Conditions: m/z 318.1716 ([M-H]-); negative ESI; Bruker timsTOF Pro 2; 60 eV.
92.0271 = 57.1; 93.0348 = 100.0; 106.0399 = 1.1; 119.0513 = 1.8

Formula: C18H25NO4
Precursor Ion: C18H24NO4-
Groups: carboxylic acid, tertiary amine, benzene ring
Smiles: O=C(O)c1cccc(OCCN2CCOCC(C3CCC3)C2)c1
